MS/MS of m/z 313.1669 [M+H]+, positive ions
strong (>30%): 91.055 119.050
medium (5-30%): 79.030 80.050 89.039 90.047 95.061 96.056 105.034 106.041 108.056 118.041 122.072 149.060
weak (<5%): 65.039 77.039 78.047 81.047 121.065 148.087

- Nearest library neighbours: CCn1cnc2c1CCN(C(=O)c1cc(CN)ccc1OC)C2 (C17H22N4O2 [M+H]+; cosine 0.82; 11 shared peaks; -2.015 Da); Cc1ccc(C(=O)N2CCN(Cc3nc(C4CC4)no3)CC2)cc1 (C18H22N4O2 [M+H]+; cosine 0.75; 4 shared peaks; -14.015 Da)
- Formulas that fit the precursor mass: C12H23F3N4S (+0.2 ppm), C17H20N4O2 (+3.2 ppm), C17H28OS2 (+4.7 ppm), C14H24N4O2S (-7.6 ppm), C14H30ClO3P (-8.0 ppm); 31 CHNOPSFCl formulas within 10 ppm
- Elemental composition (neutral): C17H20N4O2
- Key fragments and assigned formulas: 149.060 C9H9O2+, 119.050 C8H7O+, 91.055 C7H7+
- Marker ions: 105.034 = benzoyl, 91.055 = benzyl/tropylium
- Name: methyl 3-{[4-(pyrimidin-2-yl)piperazin-1-yl]methyl}benzoate
- Deduced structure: COC(=O)c1cccc(CN2CCN(c3ncccn3)CC2)c1
- Which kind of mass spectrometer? Bruker timsTOF Pro 2
- Which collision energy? 60 eV
- CCS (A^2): 180.5
